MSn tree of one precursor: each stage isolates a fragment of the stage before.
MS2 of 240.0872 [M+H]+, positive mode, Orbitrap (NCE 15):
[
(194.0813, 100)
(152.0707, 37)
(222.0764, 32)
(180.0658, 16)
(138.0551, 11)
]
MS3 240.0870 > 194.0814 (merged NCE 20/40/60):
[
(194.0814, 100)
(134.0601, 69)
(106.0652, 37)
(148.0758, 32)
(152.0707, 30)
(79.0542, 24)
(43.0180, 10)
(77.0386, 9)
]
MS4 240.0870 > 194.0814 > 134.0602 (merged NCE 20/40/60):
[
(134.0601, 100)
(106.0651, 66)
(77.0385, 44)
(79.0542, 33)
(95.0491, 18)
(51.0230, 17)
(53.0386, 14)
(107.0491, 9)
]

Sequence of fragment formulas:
C11H14NO5+ -(CH2O2)-> C10H12NO3+ -(C2H4O2)-> C8H8NO+
Provide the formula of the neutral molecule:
C11H13NO5
Class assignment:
Carbonyl compounds
Structure, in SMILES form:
CC(=O)c1[nH]cc(CCC(=O)O)c1CC(=O)O
